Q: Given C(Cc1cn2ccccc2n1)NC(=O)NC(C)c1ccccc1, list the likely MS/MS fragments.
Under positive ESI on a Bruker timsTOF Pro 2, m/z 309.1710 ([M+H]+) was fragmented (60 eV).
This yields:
strong (>30%): 145.0769 [C9H9N2+] 133.0765 [C8H9N2+] 132.0692 [C8H8N2+]
medium (5-30%): 188.0826 [C10H10N3O+] 131.0617 [C8H7N2+] 118.0625 105.0711 [C8H9+] 103.0552 [C8H7+] 78.0355
weak (<5%): 144.0686 [C9H8N2+] 119.0621 [C7H7N2+] 117.0582 [C8H7N+] 105.0462 79.0555 [C6H7+] 77.0400 [C6H5+]
CCS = 174.6
